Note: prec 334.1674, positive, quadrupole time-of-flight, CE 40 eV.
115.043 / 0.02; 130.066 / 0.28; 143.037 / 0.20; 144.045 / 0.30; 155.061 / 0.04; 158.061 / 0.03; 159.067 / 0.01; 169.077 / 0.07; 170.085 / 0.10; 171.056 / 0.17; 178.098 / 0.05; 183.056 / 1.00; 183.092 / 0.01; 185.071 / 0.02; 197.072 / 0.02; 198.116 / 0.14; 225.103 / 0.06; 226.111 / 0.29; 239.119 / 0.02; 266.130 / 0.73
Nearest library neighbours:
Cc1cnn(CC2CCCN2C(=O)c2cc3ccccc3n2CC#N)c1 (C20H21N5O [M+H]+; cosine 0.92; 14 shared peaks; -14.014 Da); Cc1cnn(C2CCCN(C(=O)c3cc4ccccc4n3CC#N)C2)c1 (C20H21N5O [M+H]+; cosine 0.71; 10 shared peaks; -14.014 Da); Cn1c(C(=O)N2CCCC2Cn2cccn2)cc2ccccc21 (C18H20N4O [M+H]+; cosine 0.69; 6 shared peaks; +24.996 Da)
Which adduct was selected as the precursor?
[M+H]+
What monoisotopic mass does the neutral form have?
333.1590
Molecular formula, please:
C19H19N5O
Q: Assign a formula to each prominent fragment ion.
266.130 C16H16N3O+; 183.056 C11H7N2O+; 171.056 C10H7N2O+; 144.045 C9H6NO+; 130.066 C9H8N+
Propose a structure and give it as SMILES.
N#CCn1c(C(=O)N2CCCC2Cn2cccn2)cc2ccccc21
